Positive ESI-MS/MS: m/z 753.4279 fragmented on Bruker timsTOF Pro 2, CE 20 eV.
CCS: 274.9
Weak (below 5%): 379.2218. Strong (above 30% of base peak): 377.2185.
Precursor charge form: [2M+H]+
Neutral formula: C19H28N4O4
